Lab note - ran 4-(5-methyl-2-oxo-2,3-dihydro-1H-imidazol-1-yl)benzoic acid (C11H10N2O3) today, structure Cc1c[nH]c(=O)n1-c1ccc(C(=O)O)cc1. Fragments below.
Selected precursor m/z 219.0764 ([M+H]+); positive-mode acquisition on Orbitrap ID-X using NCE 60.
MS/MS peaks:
strong (>30%): 117.0571 130.0650
medium (5-30%): 95.0489 [C6H7O+] 145.0759 [C9H9N2+] 65.0383 118.0650 105.0696 103.0540 104.0492 115.0540 131.0727 132.0807 173.0711 [C10H9N2O+] 105.0333 [C7H5O+] 91.0540 70.0284
weak (<5%): 105.0445 162.0549 79.0539 [C6H7+] 97.0394 [C4H5N2O+]
